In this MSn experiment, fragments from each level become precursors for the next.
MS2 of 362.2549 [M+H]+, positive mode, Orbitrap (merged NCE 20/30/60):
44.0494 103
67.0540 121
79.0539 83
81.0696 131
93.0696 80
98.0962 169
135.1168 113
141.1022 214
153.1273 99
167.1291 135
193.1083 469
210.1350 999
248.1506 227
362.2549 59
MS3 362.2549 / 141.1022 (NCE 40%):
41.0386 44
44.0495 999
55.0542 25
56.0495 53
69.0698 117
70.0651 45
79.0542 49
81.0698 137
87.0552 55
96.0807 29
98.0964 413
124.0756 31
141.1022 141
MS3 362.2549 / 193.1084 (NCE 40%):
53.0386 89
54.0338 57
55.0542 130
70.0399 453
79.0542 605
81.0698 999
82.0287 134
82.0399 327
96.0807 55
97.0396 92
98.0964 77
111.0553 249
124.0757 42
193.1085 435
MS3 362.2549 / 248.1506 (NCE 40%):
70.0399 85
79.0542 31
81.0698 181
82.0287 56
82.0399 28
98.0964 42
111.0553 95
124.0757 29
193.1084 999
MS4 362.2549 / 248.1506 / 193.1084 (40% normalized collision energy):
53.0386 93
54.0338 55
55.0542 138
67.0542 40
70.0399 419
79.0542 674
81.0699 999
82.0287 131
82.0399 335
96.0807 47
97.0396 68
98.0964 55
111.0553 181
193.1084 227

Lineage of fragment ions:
C19H32N5O2+, minus C12H19N3O gives C7H13N2O+
C19H32N5O2+, minus C10H19NO gives C9H13N4O+
C19H32N5O2+, minus C7H14O gives C12H18N5O+, minus C3H5N gives C9H13N4O+
Question: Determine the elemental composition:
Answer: C19H31N5O2
Question: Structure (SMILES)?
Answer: O=C(NC1CCOC2(CCCCC2)C1)N1CCCC(Cn2ccnn2)C1
